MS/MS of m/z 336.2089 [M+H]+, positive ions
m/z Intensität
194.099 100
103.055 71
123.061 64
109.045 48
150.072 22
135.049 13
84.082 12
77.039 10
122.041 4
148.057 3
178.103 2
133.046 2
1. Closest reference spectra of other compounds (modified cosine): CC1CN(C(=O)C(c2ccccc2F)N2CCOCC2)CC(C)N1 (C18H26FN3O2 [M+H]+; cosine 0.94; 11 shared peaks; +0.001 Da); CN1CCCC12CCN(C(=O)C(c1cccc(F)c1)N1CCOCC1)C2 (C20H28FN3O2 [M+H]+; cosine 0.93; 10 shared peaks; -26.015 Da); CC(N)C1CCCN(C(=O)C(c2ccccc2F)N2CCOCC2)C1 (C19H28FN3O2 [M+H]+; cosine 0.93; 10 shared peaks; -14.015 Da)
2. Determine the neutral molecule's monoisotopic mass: 335.2009
3. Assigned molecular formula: C18H26FN3O2
4. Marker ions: 109.045 = fluorobenzyl; 84.082 = tetrahydropyridinium (piperidine type)
5. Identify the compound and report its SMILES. CNC1CCCN(C(=O)C(c2ccccc2F)N2CCOCC2)C1
6. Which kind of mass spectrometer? Bruker timsTOF Pro 2
7. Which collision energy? 60 eV
8. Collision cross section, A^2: 175.3
